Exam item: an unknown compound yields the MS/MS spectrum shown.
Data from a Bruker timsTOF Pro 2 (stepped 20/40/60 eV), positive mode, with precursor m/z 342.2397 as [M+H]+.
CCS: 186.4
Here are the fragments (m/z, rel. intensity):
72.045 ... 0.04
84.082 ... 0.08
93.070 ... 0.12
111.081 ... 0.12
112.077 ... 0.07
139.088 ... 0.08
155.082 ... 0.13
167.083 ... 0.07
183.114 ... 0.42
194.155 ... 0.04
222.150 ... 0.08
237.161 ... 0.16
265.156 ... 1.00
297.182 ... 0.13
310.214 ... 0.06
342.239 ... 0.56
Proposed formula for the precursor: C17H32N3O4+. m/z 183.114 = C9H15N2O2+. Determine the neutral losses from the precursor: C2H7N (dimethylamine or ethylamine) to 297.182. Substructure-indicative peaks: 84.082 = tetrahydropyridinium (piperidine type). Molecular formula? C17H31N3O4. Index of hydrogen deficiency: 4. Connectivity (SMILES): COC(=O)C(CNC(=O)C1CCCN(C(=O)N(C)C)C1)CC(C)C.
